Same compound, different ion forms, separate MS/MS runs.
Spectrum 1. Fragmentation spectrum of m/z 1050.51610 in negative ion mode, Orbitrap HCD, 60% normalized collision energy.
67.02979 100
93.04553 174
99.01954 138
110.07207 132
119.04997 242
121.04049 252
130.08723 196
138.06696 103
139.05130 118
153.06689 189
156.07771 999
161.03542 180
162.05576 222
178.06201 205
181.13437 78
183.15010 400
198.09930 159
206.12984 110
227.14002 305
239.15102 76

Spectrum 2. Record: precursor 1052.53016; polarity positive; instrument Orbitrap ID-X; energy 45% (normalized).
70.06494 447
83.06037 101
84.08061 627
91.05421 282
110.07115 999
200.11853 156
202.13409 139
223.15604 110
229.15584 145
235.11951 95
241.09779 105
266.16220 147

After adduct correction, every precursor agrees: 1051.5234 from 1050.51610 as [M-H]-, 1051.5229 from 1052.53016 as [M+H]+.
1. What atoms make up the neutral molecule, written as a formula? C52H69N13O11
2. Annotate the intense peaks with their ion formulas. from the [M-H]- precursor, 227.14002 C11H19N2O3-; 183.15010 C10H19N2O-; 130.08723 C6H12NO2-; 121.04049 C6H5N2O-; 119.04997 C8H7O-
3. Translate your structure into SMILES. CCC(C)C(NC(=O)C1CCCN1C(=O)C(Cc1cnc[nH]1)NC(=O)C(CCCCNC(=O)C(CCCN=C(N)N)NC(=O)OCc1ccccc1)NC(=O)C(Cc1ccc(O)cc1)NC(=O)c1cccnc1)C(=O)O
